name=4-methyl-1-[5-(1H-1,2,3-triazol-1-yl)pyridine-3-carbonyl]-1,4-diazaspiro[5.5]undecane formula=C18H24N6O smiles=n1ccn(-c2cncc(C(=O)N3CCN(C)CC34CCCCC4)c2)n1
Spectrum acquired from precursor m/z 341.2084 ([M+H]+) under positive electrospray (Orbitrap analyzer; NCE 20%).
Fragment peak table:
mass=95.0854, height=9; mass=126.1277, height=65; mass=145.0398, height=3; mass=171.0555, height=3; mass=188.0820, height=100; mass=202.0976, height=11; mass=216.0883, height=16; mass=219.1244, height=10; mass=247.1305, height=12; mass=313.2029, height=5; mass=341.2085, height=53.
